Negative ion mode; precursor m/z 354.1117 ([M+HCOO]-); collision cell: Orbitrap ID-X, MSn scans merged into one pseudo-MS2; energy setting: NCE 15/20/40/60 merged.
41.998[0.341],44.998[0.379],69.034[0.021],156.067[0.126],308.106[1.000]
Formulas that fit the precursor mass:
C16H20ClNO3 (+1.1 ppm), C9H20ClN7OS (-1.2 ppm), C10H15N9OS (+4.8 ppm); 20 CHNOPSFCl formulas within 5 ppm
Molecular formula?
C16H20ClNO3
Propose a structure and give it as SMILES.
O=C(NCC1(O)CCOCC1)C1(c2ccc(Cl)cc2)CC1
